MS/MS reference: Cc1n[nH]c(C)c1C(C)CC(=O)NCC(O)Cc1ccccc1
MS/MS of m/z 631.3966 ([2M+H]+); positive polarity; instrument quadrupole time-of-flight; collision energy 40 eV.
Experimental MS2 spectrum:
dominant (above 30% of base peak): 316.2026. intermediate (5-30%): 298.1916 / 165.1028 / 123.0922. minor (below 5%): 183.1131 / 176.1078 / 152.1079.
CCS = 240.2
